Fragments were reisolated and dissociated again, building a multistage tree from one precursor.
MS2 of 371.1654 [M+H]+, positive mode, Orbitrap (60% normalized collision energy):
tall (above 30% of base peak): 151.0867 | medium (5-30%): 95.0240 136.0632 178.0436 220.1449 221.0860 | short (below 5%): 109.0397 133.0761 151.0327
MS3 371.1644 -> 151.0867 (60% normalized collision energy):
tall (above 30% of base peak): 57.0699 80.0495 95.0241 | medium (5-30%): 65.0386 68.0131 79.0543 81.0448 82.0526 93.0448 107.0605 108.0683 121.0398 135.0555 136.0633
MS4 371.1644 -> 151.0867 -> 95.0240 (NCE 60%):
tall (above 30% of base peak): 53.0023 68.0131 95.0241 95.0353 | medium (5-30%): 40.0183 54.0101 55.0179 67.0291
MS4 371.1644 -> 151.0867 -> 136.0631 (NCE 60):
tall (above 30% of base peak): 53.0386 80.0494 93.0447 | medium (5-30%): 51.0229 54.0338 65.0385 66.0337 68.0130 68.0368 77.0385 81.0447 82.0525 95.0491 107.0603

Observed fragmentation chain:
C18H23N6OS+ -(C10H12N4S)-> C8H11N2O+ -(C4H8)-> C4H3N2O+
C18H23N6OS+ -(C10H12N4S)-> C8H11N2O+ -(CH3)-> C7H8N2O+
Question: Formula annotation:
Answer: C18H22N6OS
Question: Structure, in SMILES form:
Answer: CC(C)(C)c1[nH]ncc1C(=O)N1CCN(c2ncnc3sccc23)CC1
